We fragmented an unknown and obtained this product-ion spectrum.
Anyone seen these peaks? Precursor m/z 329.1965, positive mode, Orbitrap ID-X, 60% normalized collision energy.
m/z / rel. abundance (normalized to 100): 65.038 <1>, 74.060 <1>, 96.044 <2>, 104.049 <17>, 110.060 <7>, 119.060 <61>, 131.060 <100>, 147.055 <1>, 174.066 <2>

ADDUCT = [M+H]+
NEUTRAL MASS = 328.1899
FRAGMENTS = 131.060 C8H7N2+; 119.060 C7H7N2+; 104.049 C7H6N+
FORMULA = C18H24N4O2
SMILES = O=C(NCc1cnn2ccccc12)NC1CCOC2(CCCC2)C1
